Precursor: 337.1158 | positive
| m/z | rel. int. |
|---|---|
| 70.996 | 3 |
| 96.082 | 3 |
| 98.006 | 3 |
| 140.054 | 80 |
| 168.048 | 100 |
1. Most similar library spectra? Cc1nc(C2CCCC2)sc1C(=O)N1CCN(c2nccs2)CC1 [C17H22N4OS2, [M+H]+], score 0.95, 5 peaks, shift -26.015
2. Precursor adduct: [M+H]+
3. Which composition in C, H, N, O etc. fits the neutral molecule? C15H20N4OS2
4. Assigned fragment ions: 168.048 C8H10NOS+, 140.054 C7H10NS+, 98.006 C4H4NS+
5. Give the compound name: 1-[4-methyl-2-(propan-2-yl)-1,3-thiazole-5-carbonyl]-4-(1,3-thiazol-2-yl)piperazine
6. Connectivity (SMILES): Cc1nc(C(C)C)sc1C(=O)N1CCN(c2nccs2)CC1
7. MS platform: Bruker timsTOF Pro 2
8. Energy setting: 40 eV
9. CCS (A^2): 181.9
